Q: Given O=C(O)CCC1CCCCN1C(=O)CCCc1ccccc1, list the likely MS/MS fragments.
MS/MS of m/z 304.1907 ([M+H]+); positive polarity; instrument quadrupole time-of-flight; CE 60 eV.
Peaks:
(77.040, 25) C6H5+
(79.056, 28) C6H7+
(81.071, 79) C6H9+
(84.046, 92) C4H6NO+
(91.055, 794) C7H7+
(96.082, 41) C6H10N+
(105.071, 38) C8H9+
(117.071, 29) C9H9+
(122.097, 86) C8H12N+
(127.055, 87) C10H7+
(128.063, 203) C10H8+
(129.070, 171) C10H9+
(138.092, 119) C8H12NO+
(140.108, 999) C8H14NO+
